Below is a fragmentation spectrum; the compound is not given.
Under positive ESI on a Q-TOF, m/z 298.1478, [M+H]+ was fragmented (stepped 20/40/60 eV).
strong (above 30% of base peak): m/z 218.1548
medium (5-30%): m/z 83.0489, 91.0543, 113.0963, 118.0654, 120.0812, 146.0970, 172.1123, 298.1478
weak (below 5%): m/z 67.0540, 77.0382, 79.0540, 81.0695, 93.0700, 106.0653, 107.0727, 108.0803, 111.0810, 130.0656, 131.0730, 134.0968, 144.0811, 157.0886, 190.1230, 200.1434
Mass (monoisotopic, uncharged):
297.1399
Precursor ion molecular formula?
C15H24NO3S+
Which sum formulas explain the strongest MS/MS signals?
218.1548 C14H20NO+; 120.0812 C8H10N+; 118.0654 C8H8N+; 91.0543 C7H7+; 83.0489 C5H7O+
Which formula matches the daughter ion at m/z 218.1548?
C14H20NO+
Precursor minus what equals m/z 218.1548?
CH4O2S
Any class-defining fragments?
91.0543 = benzyl/tropylium; 77.0382 = phenyl
Determine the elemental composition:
C15H23NO3S
RDB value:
5
Annotated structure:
c1(NCCC2CCOCC2)ccccc1CS(C)(=O)=O
